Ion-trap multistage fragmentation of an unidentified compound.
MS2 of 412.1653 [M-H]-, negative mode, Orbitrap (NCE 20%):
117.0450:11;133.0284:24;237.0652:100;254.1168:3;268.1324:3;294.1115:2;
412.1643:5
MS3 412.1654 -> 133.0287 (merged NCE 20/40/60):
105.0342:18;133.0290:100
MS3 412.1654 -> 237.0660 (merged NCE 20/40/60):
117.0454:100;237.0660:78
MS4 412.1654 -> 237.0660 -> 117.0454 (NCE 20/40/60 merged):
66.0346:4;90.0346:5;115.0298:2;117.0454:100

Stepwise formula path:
C25H22N3O3- -(C17H17N3O)-> C8H5O2-
C25H22N3O3- -(C11H13NO)-> C14H9N2O2- -(C7H4O2)-> C7H5N2-
FORMULA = C25H23N3O3
SMILES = O(CC(=O)Nc1c(C)cccc1CC)c1ccccc1C(=O)Nc1ccc(C#N)cc1
